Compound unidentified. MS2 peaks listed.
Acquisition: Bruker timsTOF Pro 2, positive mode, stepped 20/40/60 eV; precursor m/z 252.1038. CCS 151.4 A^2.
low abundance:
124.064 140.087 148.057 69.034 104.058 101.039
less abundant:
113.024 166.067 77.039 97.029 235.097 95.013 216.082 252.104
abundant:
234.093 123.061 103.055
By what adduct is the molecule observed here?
[M+H]+
Formula:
C13H14FNO3
Structural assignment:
O=C(O)C1(C(=O)NCCc2ccccc2F)CC1
